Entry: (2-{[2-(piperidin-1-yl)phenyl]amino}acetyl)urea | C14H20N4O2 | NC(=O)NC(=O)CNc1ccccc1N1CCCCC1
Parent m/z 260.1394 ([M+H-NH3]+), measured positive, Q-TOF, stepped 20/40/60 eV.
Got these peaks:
260.140, 1.00 (C14H18N3O2+)
189.139, 0.50 (C12H17N2+)
119.061, 0.43 (C7H7N2+)
173.108, 0.27 (C11H13N2+)
133.077, 0.18 (C8H9N2+)
130.066, 0.15 (C9H8N+)
145.077, 0.15 (C9H9N2+)
132.069, 0.13 (C8H8N2+)
118.053, 0.11 (C7H6N2+)
176.131, 0.10 (C11H16N2+)
Collision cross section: 155.2
